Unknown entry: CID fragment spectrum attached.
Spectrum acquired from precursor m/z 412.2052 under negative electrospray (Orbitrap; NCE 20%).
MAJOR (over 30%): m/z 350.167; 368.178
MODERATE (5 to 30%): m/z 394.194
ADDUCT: [M-H]-
NEUTRAL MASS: 413.2122
PRECURSOR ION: C21H27BN3O5-
FRAGMENTS: 394.194 C21H25BN3O4-; 368.178 C19H23BN3O4-; 350.167 C19H21BN3O3-
NEUTRAL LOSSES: H2O (water) to 394.194
FORMULA: C21H28BN3O5
RDBE: 10
CLASS: Amino acids, peptides, and analogues
GROUPS: amide, alcohol, benzene ring, pyridine
SMILES: CC(C)CC(NC(=O)C(NC(=O)c1cccc(-c2ccccc2)n1)C(C)O)B(O)O
NAME: Delanzomib
